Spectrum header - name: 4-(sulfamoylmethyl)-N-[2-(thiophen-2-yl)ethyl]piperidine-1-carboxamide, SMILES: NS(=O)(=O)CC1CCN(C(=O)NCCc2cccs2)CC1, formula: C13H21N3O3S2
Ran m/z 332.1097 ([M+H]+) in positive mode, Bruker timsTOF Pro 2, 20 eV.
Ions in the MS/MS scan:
- 111.0268 (5) (C6H7S+)
- 124.0762 (7) (C7H10NO+)
- 162.0588 (5) (C6H12NO2S+)
- 179.0855 (73) (C6H15N2O2S+)
- 188.0383 (7) (C7H10NO3S+)
- 205.0644 (100) (C7H13N2O3S+)
- 222.0912 (6) (C7H16N3O3S+)
- 332.1103 (53) (C13H22N3O3S2+)
